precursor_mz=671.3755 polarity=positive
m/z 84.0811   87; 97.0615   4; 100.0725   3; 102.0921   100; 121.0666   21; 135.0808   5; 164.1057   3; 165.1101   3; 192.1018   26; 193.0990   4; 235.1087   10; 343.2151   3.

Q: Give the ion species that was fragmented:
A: [2M+H]+
Q: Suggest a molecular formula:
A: C17H25N3O4
Q: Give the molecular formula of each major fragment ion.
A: 192.1018 C11H14NO2+; 102.0921 C5H12NO+; 84.0811 C5H10N+
Q: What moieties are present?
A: amide, alcohol, urea, benzene ring, pyrrolidine
Q: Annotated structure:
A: CN(C)C(=O)COc1cccc(CNC(=O)N2CCC(C)(O)C2)c1
Q: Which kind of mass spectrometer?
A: Bruker timsTOF Pro 2
Q: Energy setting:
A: 60 eV
Q: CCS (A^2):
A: 248.8
